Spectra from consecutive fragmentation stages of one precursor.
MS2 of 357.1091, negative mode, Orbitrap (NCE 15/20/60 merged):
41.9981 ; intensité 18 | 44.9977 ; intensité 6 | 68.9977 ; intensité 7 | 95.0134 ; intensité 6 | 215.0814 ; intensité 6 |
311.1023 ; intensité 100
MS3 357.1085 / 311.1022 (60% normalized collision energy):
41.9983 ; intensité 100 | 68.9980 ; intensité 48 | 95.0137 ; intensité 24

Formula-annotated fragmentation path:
C18H17N2O6-, minus CH2O2 gives C17H15N2O4-
adduct: [M+HCOO]-
formula: C17H16N2O4
name: Piromelatine
smiles: c1(CCNC(=O)c2cc(=O)cco2)c[nH]c2ccc(OC)cc12
